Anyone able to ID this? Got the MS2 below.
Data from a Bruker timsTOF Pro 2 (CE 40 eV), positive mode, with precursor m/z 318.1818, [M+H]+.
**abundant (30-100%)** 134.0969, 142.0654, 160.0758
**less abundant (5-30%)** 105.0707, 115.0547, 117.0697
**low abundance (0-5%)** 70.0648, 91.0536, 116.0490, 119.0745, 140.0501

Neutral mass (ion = [M+H]+): 318.1818 - 1.0073 = 317.1745 Da.
formula_candidates=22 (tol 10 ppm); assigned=C17H23N3O3; error=+1.8 ppm; rdbe=8
MS2 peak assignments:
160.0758 C10H10NO+, loss of C7H14N2O2
142.0654 C10H8N+, loss of C7H16N2O3
134.0969 C9H12N+, loss of C8H12N2O3
117.0697 C9H9+, loss of C8H15N3O3
115.0547 C9H7+, loss of C8H17N3O3
Give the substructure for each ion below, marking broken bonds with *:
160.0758 *C(=O)N1CCc2ccccc2C1
134.0969 *N1CCc2ccccc2C1
117.0697 *CCc1ccccc1C*
115.0547 *CCc1ccccc1C*
The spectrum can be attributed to methyl 4-[(1,2,3,4-tetrahydroisoquinoline-2-carbonyl)amino]piperidine-1-carboxylate, C17H23N3O3, COC(=O)N1CCC(NC(=O)N2CCc3ccccc3C2)CC1.
